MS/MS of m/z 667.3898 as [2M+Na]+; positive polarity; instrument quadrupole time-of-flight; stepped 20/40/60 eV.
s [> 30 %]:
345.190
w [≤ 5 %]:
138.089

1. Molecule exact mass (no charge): 322.2005
2. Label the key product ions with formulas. 345.190 C16H26N4NaO3+
3. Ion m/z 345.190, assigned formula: C16H26N4NaO3+
4. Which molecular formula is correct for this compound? C16H26N4O3
5. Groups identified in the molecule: urea
6. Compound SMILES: CC(C)C(NC(=O)N(C)C1CCOCC1)c1nc(C2CC2)no1
